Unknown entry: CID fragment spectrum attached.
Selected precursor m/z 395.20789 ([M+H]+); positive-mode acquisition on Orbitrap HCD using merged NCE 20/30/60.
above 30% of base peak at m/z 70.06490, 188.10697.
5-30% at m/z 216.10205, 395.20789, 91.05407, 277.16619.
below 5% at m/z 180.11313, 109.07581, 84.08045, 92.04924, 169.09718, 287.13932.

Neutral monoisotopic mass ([M+H]+): 395.20789 - 1.0073 = 394.2006 Da
38 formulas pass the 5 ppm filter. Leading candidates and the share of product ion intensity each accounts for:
C22H26N4O3 +0.3 ppm, 100%
C15H26N10OS -1.4 ppm, 100%
C17H27ClN8O +2.5 ppm, 99%
C19H27FN4O4 -2.6 ppm, 100%
C16H27N8O2P +2.9 ppm, 100%
Parsimony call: C22H26N4O3 (+0.3 ppm, RDBE 12) beats C15H26N10OS, which covers the fragments equally but needs more heteroatom kinds.
Main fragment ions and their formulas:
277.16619 C14H21N4O2+, loss of C8H6O
216.10205 C13H14NO2+, loss of C9H13N3O
188.10697 C12H14NO+, loss of C10H13N3O2
180.11313 C9H14N3O+, loss of C13H13NO2
109.07581 C6H9N2+, loss of C16H18N2O3
91.05407 C7H7+, loss of C15H20N4O3; benzyl/tropylium
70.06490 C4H8N+, loss of C18H19N3O3; pyrrolinium (proline/pyrrolidine immonium)
The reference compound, O=C(CCNC(=O)C1CCCN1C(=O)Cc1ccccc1)NCc1cccnc1, has the formula C22H26N4O3.
